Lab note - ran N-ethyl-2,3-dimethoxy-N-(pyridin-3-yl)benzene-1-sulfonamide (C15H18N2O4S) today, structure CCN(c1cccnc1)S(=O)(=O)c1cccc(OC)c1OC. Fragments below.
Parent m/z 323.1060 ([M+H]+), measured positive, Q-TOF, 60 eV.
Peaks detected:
| m/z | rel. int. | ion |
|---|---|---|
| 78.0346 | 3 | C5H4N+ |
| 79.0422 | 6 | C5H5N+ |
| 80.0501 | 7 | C5H6N+ |
| 107.0611 | 100 | C6H7N2+ |
| 121.0764 | 3 | C7H9N2+ |
CCS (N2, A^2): 171.1
